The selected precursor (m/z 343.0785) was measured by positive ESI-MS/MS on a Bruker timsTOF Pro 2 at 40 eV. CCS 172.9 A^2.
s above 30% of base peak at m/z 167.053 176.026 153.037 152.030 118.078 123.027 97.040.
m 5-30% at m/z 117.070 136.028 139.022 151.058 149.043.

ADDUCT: [M+H]+
NEUTRAL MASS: 342.0708
CANDIDATE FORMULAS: C14H18N2O4S2 (+1.2 ppm), C13H23ClO4S2 (-4.1 ppm), C10H18ClF3O7 (+5.6 ppm), C7H18F3N4O4PS (-7.7 ppm), C14H19ClN4S2 (-8.0 ppm); 110 CHNOPSFCl formulas within 10 ppm
FORMULA: C14H18N2O4S2
PRECURSOR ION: C14H19N2O4S2+
FRAGMENTS: 167.053 C9H11OS+; 153.037 C8H9OS+; 152.030 C8H8OS+
RDBE: 7
GROUPS: sulfone; benzene ring
SMILES: O=S(Cc1nc(CS(C)(=O)=O)no1)c1ccc(C(C)C)cc1
